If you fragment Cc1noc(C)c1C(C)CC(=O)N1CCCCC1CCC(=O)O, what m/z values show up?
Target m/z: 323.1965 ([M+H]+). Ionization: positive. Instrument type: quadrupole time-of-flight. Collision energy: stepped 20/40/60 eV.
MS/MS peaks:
81.070  2 <C6H9+> | 82.065  10 <C5H8N+> | 122.096  2 <C8H12N+> | 124.076  12 <C7H10NO+> | 138.092  2 <C8H12NO+> | 140.107  100 <C8H14NO+> | 158.118  16 <C8H16NO2+> | 166.086  2 <C9H12NO2+> | 323.197  9 <C17H27N2O4+>
CCS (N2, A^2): 171.3
